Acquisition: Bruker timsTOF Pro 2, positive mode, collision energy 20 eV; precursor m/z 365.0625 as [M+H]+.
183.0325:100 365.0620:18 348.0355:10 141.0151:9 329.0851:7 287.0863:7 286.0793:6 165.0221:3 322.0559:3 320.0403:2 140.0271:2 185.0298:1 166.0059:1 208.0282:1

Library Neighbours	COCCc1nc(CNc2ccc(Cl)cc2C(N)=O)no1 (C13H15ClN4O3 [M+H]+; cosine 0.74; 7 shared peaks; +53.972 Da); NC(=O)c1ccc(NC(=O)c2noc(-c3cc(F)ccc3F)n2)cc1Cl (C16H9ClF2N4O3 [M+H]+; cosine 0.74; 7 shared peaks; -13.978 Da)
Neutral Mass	364.0539
Candidate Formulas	C13H20ClF3O2S2 (+1.9 ppm), C16H11ClF2N4O2 (+3.7 ppm), C12H17Cl2F3N2O3 (-4.4 ppm), C15H19F2O2PS2 (+5.5 ppm), C11H13F5N2O4S (+9.9 ppm); 152 CHNOPSFCl formulas within 10 ppm
Formula	C16H11ClF2N4O2
Fragments	348.0355 C16H9ClF2N3O2+; 329.0851 C16H11F2N4O2+; 287.0863 C15H11F2N3O+; 286.0793 C15H10F2N3O+; 183.0325 C8H8ClN2O+
Smiles	NC(=O)c1ccc(NCc2noc(-c3ccc(F)cc3F)n2)cc1Cl
